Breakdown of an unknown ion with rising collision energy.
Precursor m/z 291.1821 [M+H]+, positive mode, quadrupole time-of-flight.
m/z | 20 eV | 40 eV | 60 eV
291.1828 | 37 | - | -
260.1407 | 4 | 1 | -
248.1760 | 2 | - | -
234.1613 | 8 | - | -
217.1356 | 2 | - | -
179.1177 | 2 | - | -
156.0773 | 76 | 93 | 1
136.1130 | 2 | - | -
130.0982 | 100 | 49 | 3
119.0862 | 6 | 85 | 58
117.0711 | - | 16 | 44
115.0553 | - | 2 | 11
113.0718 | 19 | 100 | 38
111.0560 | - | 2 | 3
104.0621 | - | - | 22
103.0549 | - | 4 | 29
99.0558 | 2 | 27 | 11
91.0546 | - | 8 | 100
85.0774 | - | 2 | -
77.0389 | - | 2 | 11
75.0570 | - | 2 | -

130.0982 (C5H12N3O+) rules the low-energy spectrum, and 91.0546 (C7H7+) rules the high-energy one.
- For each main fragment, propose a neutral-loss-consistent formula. 156.0773 C6H10N3O2+; 130.0982 C5H12N3O+; 119.0862 C9H11+; 117.0711 C9H9+; 115.0553 C9H7+; 113.0718 C5H9N2O+; 104.0621 C8H8+; 103.0549 C8H7+
- What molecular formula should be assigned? C15H22N4O2
- Structure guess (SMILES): CNC(=O)NC1CN(C(=O)NCCc2cccc(C)c2)C1
